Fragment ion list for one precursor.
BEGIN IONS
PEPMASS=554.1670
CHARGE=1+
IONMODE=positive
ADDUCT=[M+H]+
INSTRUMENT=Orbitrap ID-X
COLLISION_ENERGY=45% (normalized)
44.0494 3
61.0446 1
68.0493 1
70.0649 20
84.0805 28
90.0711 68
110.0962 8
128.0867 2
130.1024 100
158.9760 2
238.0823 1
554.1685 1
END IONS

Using [M+H]+, the arithmetic 554.1670 - 1.0073 gives 553.1597 Da for M.
Accurate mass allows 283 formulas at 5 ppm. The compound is C31H30Cl2FNO3 (+1.9 ppm, 16 rings plus double bonds).
How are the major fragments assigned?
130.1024 C7H13FN+, loss of C24H18Cl2O3
110.0962 C7H12N+, loss of C24H19Cl2FO3
90.0711 C4H9FN+, loss of C27H22Cl2O3
84.0805 C5H10N+, loss of C26H21Cl2FO3
70.0649 C4H8N+, loss of C27H23Cl2FO3; pyrrolinium (proline/pyrrolidine immonium)
Likely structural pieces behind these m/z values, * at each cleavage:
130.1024 *C1CCN(CCCF)C1
110.0962 *CCCN1CCC(*)C1
84.0805 *CN1CCC(*)C1
70.0649 *C1CCN(*)C1
Conclusion: Amcenestrant, C31H30Cl2FNO3, O=C(O)c1ccc2c(c1)CCCC(c1ccc(Cl)cc1Cl)=C2c1ccc(OC2CCN(CCCF)C2)cc1.
Assign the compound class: Phenylpropanoids and polyketides > Diarylheptanoids > Linear diarylheptanoids
